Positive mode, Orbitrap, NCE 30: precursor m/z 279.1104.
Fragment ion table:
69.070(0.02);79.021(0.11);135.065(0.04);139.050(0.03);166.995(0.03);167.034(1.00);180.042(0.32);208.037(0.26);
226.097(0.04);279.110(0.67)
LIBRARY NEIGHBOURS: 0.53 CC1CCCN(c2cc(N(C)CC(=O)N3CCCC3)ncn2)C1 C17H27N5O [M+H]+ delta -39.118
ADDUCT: [M+Na]+
CANDIDATE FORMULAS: C15H16N2O2 (0.0 ppm), C12H20ClF3 (+2.4 ppm), C9H22Cl2N4 (-3.8 ppm); 10 CHNOPSFCl formulas within 5 ppm
FORMULA: C15H16N2O2
SMILES: O(CC(=O)N1CC(C)C1)c1cccc2cccnc12
